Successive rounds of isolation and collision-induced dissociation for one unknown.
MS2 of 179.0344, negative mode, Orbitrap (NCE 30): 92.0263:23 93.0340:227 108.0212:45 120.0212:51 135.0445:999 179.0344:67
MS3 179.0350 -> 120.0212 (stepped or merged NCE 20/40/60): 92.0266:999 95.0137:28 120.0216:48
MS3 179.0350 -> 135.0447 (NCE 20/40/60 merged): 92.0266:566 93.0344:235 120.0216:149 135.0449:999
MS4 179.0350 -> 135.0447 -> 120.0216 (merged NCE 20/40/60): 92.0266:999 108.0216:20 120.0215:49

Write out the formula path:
C9H7O4- -(C2H3O2)-> C7H4O2-
C9H7O4- -(CO2)-> C8H7O2- -(CH3)-> C7H4O2-
adduct	[M-H]-
formula	C9H8O4
class	Organic oxygen compounds > Organooxygen compounds > Carbonyl compounds
name	5-Acetylsalicylic acid
smiles	CC(=O)c1ccc(O)c(C(=O)O)c1
